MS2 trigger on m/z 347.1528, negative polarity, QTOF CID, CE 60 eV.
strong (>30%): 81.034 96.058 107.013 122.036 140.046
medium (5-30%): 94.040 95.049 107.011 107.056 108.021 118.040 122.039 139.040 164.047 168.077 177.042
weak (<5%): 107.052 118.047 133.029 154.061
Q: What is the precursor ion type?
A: [M-H]-
Q: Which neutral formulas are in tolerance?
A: C17H21FN4O3 (+0.9 ppm), C10H27ClFN6O2P (-1.4 ppm), C17H21F5N2 (-6.9 ppm), C19H24O6 (+8.0 ppm), C9H22F2N6O6 (+9.2 ppm); 58 CHNOPSFCl formulas within 10 ppm
Q: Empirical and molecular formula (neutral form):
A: C17H21FN4O3
Q: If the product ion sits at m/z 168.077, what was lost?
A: C10H10FNO
Q: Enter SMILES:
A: CCOC(=O)c1cnn(C)c1NC(=O)CN(C)Cc1ccc(F)cc1
Q: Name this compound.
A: ethyl 5-(2-{[(4-fluorophenyl)methyl](methyl)amino}acetamido)-1-methyl-1H-pyrazole-4-carboxylate
